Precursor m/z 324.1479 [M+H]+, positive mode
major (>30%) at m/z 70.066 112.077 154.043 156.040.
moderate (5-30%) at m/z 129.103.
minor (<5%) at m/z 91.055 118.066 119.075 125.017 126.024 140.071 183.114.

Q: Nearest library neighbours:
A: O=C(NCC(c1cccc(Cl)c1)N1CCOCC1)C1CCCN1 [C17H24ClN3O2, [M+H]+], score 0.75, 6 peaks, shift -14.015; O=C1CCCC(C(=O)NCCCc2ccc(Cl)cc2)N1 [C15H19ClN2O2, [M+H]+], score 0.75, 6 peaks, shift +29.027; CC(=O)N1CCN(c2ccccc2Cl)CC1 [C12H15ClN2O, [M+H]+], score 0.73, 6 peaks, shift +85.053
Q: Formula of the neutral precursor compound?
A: C16H22ClN3O2
Q: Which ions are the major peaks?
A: 154.043 C8H9ClN+, 140.071 C7H10NO2+, 129.103 C6H13N2O+, 112.077 C6H10NO+, 70.066 C4H8N+
Q: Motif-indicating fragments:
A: 70.066 = pyrrolinium (proline/pyrrolidine immonium)
Q: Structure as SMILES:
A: O=C(NC)C1CCCN1C(=O)CCNc1ccc(C)c(Cl)c1
Q: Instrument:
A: Bruker timsTOF Pro 2
Q: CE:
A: 40 eV
Q: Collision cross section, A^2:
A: 177.2
